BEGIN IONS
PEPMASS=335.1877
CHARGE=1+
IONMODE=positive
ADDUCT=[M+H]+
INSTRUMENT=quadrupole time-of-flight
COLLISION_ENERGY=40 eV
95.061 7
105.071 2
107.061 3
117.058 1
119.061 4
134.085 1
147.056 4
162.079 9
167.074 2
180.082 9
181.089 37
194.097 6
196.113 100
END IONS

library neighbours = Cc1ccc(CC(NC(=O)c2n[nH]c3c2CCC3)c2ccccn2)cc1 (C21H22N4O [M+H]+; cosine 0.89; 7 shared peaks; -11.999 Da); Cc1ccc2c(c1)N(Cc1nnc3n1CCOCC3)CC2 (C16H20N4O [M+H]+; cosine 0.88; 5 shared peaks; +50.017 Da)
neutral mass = 334.1794
formula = C20H22N4O
groups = amide, benzene ring, pyridine, pyrazole
smiles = Cc1ccc(CC(NC(=O)C(C)n2cccn2)c2ccccn2)cc1
